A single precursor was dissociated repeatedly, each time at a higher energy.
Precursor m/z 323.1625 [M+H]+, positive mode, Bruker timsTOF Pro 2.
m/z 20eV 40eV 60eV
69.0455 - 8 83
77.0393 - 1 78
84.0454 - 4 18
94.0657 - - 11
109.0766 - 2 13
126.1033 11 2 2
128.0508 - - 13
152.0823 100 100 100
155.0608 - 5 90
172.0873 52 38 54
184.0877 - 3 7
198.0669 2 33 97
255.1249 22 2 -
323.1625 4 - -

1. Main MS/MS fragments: 255.1249 C14H15N4O+, 198.0669 C11H8N3O+, 172.0873 C10H10N3+, 155.0608 C10H7N2+, 152.0823 C7H10N3O+, 126.1033 C6H12N3+, 109.0766 C6H9N2+, 94.0657 C6H8N+
2. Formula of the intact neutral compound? C17H18N6O
3. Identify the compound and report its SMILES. n1nc(-c2ccccc2)ccc1NC(=O)NCCCn1ccnc1
